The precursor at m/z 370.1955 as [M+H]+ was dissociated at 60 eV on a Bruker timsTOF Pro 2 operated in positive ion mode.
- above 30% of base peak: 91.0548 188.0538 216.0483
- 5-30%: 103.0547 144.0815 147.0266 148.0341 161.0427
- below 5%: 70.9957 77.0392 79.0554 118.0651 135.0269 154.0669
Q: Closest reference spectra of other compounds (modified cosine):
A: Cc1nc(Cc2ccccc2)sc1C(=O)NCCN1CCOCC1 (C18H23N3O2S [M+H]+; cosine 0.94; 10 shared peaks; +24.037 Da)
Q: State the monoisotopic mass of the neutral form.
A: 369.1875
Q: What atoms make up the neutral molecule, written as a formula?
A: C21H27N3OS
Q: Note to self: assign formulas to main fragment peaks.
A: 216.0483 C12H10NOS+; 188.0538 C11H10NS+; 91.0548 C7H7+
Q: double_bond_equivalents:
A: 10
Q: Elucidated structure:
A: Cc1nc(Cc2ccccc2)sc1C(=O)N1CCC2(CCCN2C)CC1
